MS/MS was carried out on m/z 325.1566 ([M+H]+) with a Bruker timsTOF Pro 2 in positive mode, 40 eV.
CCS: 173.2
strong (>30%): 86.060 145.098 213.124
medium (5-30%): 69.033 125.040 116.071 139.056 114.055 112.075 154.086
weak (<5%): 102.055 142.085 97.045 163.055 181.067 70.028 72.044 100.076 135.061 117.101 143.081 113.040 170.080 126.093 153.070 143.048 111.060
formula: C16H21FN2O4
rdbe: 7
smiles: CNC(=O)C1CN(C(=O)CCCOc2ccccc2F)CCO1
